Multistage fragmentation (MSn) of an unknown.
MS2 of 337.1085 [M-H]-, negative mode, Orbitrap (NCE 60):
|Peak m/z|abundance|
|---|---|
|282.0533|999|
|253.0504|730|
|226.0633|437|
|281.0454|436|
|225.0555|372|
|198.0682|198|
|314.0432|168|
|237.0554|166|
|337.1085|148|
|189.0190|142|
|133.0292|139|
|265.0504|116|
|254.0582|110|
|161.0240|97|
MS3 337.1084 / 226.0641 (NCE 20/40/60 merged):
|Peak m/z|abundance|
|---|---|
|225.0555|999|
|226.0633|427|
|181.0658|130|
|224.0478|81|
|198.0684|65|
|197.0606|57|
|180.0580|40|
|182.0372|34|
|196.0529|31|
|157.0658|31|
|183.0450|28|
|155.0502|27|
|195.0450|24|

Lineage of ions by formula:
C20H17O5-, minus C6H7O2 gives C14H10O3-
formula	C20H18O5
smiles	CC(C)=CCc1c(O)cc(O)c2c(=O)c(-c3ccc(O)cc3)coc12
name	Lupiwighteone
reported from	Glycyrrhiza uralensis, Vigna angularis and others
